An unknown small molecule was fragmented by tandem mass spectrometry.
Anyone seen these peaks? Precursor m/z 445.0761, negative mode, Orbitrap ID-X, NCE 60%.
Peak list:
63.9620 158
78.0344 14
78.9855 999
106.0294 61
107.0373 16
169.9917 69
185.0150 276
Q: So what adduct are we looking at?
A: [M-H]-
Q: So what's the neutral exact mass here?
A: 446.0834
Q: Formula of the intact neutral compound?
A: C19H24Cl2N2O4S
Q: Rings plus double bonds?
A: 8
Q: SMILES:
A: CN(CCc1ccc(Cl)c(Cl)c1)CC(O)COc1ccc(NS(C)(=O)=O)cc1
